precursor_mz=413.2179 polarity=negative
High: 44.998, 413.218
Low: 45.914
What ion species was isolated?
[M+HCOO]-
Assigned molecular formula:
C20H32O6
Molecule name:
Rhodojaponin III
Top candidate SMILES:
CC1(O)CC23CC(O)C4(O)C(C5OC5C4(C)C)C(C)(O)C2CCC1C3O
Documented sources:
Rhododendron molle, Rhododendron simsii, Rhododendron luteum and 2 more
MS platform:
Orbitrap ID-X
Which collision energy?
NCE 20%
